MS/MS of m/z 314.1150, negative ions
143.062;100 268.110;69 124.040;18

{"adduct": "[M+HCOO]-", "formula": "C15H15N3O2", "fragments": "268.110 C15H14N3O2-; 143.062 C9H7N2-; 124.040 C6H6NO2-", "smiles": "O=C(CNC(=O)C1CC1)Nc1cccc2ncccc12", "instrument": "Orbitrap ID-X", "collision_energy": "NCE 30%"}
